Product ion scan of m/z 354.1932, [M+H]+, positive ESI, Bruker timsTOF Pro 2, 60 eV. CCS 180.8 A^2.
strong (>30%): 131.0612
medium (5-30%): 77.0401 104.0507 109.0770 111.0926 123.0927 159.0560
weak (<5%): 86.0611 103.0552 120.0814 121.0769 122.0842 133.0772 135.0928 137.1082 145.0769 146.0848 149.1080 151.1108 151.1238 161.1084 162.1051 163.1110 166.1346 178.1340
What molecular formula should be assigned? C19H23N5O2
What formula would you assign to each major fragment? 159.0560 C9H7N2O+, 131.0612 C8H7N2+, 123.0927 C7H11N2+, 111.0926 C6H11N2+, 109.0770 C6H9N2+, 104.0507 C7H6N+, 77.0401 C6H5+
Precursor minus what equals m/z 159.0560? C10H17N3O
Substance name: 2-(1H-indazol-3-yl)-N-[(2R,3S)-2-(1,3,5-trimethyl-1H-pyrazol-4-yl)oxolan-3-yl]acetamide
Please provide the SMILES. Cc1nn(C)c(C)c1C1OCCC1NC(=O)Cc1n[nH]c2ccccc12
